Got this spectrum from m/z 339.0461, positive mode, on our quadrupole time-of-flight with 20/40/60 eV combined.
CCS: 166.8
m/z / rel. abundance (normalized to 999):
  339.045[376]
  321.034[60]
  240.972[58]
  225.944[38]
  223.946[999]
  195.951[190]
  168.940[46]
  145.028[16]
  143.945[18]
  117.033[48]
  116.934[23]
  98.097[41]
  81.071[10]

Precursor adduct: [M+H]+. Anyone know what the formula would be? C13H15BrN4O2. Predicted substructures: amide, pyrazole, pyrimidine, aryl bromide. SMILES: CC1(C)OCCC1NC(=O)c1cnn2cc(Br)cnc12.
